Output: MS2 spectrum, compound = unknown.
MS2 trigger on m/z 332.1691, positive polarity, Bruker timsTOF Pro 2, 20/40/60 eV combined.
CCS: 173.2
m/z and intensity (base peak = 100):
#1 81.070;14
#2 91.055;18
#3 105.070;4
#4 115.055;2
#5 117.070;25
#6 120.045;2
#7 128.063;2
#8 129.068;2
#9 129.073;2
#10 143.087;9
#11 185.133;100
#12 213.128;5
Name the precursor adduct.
[M+H]+
Neutral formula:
C19H25NO2S
Proposed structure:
C1CN(C(=O)C2(Cc3ccccc3)CC3CCC2C3)CCS1=O
Identify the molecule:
4-{2-benzylbicyclo[2.2.1]heptane-2-carbonyl}-1lambda4-thiomorpholin-1-one
